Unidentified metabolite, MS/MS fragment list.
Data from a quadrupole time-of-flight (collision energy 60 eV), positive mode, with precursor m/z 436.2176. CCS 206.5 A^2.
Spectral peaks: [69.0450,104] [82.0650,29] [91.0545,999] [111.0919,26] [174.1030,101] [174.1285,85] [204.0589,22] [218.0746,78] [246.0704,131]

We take [M+H]+, so the intact neutral weighs 436.2176 - 1.0073 = 435.2103 Da.
Formula: C24H29N5OS, +2.4 ppm, RDBE 13 (one of 122 candidates at 10 ppm).
MS2 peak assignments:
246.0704 C12H12N3OS+, loss of C12H18N2
218.0746 C11H12N3S+, loss of C13H18N2O
174.1285 C12H16N+, loss of C12H14N4OS
174.1030 C10H12N3+, loss of C14H18N2OS
91.0545 C7H7+, loss of C17H23N5OS; benzyl/tropylium
Verdict: Cc1ccc(-n2c(C)nnc2SCC(=O)NC2CCN(Cc3ccccc3)CC2)cc1 (formula C24H29N5OS).
